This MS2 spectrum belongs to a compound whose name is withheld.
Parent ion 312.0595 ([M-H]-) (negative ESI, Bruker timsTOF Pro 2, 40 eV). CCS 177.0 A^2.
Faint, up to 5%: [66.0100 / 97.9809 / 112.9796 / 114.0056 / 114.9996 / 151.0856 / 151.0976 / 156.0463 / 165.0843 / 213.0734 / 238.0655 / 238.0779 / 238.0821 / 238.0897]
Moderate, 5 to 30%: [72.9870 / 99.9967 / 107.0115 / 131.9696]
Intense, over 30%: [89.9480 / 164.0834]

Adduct [M-H]- -> M = 312.0595 + 1.0073 = 313.0668 Da
10 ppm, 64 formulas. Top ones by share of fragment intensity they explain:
C11H15N5O2S2 +0.2 ppm, 98%
C8H16FN5O3S2 -3.5 ppm, 100%
C8H13F2N5O4S +3.7 ppm, 77%
C10H19NO6S2 +4.5 ppm, 79%
C9H20N3O3PS2 -5.1 ppm, 100%
Result: C11H15N5O2S2 (+0.2 ppm, RDBE 7). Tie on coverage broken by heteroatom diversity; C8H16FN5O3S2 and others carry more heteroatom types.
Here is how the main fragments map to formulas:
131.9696 C2H2N3S2-, loss of C9H12N2O2
99.9967 C2H2N3S-, loss of C9H12N2O2S
Cleavage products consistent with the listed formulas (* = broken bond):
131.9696 *Sc1nnc(N)s1
99.9967 *c1nnc(N)s1
With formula C11H15N5O2S2, the structure that explains the spectrum is CC(C)(C)c1cc(NC(=O)CSc2nnc(N)s2)on1.
